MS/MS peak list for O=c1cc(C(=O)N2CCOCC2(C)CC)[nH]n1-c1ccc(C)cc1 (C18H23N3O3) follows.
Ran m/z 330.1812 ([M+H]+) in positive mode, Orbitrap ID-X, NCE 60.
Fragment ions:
79.0539 -- 192
106.0648 -- 64
118.0649 -- 90
130.0649 -- 127
145.0758 -- 124
146.0598 -- 186
200.0817 -- 1000
219.0765 -- 799
